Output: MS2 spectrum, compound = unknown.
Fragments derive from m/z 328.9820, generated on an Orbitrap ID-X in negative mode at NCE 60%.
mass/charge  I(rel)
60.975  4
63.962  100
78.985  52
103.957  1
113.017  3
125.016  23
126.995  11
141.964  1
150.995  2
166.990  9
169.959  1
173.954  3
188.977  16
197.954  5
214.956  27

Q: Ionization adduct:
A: [M-H]-
Q: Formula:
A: C12H11ClN2O3S2
Q: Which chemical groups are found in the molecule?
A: amide; benzene ring; thiazole; aryl chloride
Q: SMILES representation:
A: Cc1csc(NC(=O)CS(=O)(=O)c2ccc(Cl)cc2)n1
